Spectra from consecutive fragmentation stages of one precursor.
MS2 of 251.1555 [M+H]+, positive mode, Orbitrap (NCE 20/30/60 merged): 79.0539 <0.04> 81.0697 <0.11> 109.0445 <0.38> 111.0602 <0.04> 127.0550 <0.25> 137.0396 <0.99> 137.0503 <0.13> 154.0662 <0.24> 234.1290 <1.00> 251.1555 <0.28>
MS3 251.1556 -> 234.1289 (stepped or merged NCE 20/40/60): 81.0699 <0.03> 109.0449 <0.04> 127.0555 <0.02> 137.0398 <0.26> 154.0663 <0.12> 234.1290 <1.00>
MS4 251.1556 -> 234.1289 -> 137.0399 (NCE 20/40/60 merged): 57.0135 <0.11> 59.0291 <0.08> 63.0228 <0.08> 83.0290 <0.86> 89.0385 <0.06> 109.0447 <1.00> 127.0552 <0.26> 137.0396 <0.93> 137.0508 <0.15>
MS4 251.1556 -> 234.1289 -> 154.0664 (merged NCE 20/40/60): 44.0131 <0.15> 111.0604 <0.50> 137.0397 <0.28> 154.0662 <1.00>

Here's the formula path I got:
C14H20FN2O+ -(H3N)-> C14H17FNO+ -(C6H11N)-> C8H6FO+
C14H20FN2O+ -(H3N)-> C14H17FNO+ -(C6H8)-> C8H9FNO+
Q: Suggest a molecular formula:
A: C14H19FN2O
Q: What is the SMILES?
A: Cc1cc(F)cc(C(=O)NC2CCCC2CN)c1
